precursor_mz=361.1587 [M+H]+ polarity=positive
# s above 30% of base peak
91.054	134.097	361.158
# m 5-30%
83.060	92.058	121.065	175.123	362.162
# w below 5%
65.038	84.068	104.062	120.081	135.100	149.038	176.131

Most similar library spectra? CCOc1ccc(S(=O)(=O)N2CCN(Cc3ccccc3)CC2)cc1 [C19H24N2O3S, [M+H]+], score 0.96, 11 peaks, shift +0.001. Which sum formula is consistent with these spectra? C19H24N2O3S. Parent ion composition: C19H25N2O3S+. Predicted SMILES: N1(Cc2ccccc2)CCN(S(=O)(=O)c2ccc(C)cc2OC)CC1. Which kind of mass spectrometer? Bruker timsTOF Pro 2. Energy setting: 20/40/60 eV combined. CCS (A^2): 183.8.
